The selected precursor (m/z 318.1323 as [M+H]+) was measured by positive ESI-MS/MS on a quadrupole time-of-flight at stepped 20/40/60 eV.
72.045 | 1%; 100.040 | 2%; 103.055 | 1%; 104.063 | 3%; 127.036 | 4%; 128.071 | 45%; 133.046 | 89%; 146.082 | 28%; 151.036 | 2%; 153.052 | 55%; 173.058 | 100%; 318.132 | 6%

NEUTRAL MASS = 317.1239
CANDIDATE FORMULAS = C11H24ClNO7 (+2.8 ppm), C15H21F2NO2S (-3.4 ppm), C15H18F3NO3 (+3.6 ppm), C8H15F4N7O2 (+8.5 ppm); 46 CHNOPSFCl formulas within 10 ppm
FORMULA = C15H18F3NO3
PRECURSOR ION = C15H19F3NO3+
SMILES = CCN(C(=O)C(C)C(=O)O)C(C)c1cccc(C(F)(F)F)c1
